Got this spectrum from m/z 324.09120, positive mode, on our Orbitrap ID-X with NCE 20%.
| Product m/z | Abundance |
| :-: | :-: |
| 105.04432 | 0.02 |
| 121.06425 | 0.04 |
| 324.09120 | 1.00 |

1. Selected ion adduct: [M+H]+
2. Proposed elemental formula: C16H13N5OS
3. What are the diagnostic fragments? 121.06425 = methoxybenzyl
4. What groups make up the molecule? methoxy, benzene ring, pyridine
5. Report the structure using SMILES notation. c1cc(Cc2nn3c(-c4cccnc4)nnc3s2)ccc1OC
6. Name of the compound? 6-(4-methoxybenzyl)-3-(pyridin-3-yl)[1,2,4]triazolo[3,4-b][1,3,4]thiadiazole
